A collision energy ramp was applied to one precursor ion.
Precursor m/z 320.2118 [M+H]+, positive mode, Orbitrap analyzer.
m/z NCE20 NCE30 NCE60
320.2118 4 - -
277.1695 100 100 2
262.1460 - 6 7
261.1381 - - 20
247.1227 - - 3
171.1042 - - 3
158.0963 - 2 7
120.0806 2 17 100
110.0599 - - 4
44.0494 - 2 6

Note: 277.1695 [C19H21N2+] is the top peak at low CE, replaced by 120.0806 [C8H10N+] once the energy is high.
Fragments: 277.1695 C19H21N2+; 261.1381 C18H17N2+; 120.0806 C8H10N+
Formula: C21H25N3
Smiles: CN1CCc2c(c3cc(C)ccc3n2CCc2ccc(C)nc2)C1
Name: Dimebolin
